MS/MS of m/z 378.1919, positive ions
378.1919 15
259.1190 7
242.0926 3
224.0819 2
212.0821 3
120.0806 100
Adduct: [M+H]+
Formula: C21H23N5O2
Smiles: c1cncc(C)c1CCNC(=O)Nc1cccc(-c2n[nH]c3c2COCC3)c1
Instrument: Orbitrap ID-X
Collision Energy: stepped or merged NCE 20/30/60
